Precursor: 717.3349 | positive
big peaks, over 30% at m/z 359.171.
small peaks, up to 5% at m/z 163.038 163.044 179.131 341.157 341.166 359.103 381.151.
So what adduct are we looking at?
[2M+H]+
Determine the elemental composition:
C18H22N4O4
Which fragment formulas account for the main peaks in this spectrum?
359.171 C18H23N4O4+
Report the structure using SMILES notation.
Cn1cnnc1CC1(O)CCCN(C(=O)c2cccc3c2OCCO3)C1
Which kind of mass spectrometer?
Bruker timsTOF Pro 2
Energy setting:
40 eV
CCS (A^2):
244.6
